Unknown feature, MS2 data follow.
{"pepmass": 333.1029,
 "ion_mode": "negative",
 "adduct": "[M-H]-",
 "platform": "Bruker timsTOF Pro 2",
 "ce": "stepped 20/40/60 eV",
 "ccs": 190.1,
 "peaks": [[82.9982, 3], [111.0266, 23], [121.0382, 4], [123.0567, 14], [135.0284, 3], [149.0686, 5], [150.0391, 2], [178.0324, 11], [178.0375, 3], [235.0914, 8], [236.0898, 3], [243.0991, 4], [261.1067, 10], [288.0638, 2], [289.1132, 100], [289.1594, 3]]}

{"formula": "C15H18N4O3S", "smiles": "CCc1ccsc1C(=O)N1CCCC(n2cc(C(=O)O)nn2)C1", "name": "1-[1-(3-ethylthiophene-2-carbonyl)piperidin-3-yl]-1H-1,2,3-triazole-4-carboxylic acid"}
